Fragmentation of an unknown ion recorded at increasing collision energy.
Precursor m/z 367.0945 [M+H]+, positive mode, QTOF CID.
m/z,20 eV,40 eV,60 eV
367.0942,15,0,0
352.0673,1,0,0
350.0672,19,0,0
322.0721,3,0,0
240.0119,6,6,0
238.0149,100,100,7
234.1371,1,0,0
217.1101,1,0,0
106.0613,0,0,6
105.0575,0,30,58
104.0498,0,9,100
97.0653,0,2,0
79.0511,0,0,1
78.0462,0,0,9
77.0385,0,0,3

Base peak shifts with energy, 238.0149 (C8H7F3NO2S+) first, then 104.0498 (C7H6N+) at the top of the ramp.
FRAGMENTS: 350.0672 C14H15F3NO4S+, 238.0149 C8H7F3NO2S+, 105.0575 C7H7N+, 104.0498 C7H6N+
FORMULA: C14H17F3N2O4S
SMILES: c1cccc(NCC2(C(N)=O)CCOCC2)c1S(=O)(=O)C(F)(F)F
